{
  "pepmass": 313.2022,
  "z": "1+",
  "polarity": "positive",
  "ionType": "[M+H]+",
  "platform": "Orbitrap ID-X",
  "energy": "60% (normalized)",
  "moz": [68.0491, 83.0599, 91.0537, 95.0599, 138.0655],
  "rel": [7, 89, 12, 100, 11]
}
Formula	C18H24N4O
Diagnostic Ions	91.0537 = benzyl/tropylium
Smiles	Cc1[nH]ncc1CNC(=O)NC1CCC(c2ccccc2)CC1
